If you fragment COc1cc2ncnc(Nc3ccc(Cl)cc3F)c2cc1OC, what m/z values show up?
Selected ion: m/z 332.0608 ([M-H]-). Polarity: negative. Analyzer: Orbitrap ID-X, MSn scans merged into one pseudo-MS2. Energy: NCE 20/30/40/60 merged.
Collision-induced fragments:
major (above 30% of base peak): 226.0172	254.0118	268.0274 [C14H7ClN3O-]	282.0065 [C14H5ClN3O2-]	296.0221 [C15H7ClN3O2-]	297.0298 [C15H8ClN3O2-]	312.0533 [C16H11ClN3O2-]. moderate (5-30%): 175.0066	200.0017	232.0509	238.0171	332.0592 [C16H12ClFN3O2-].
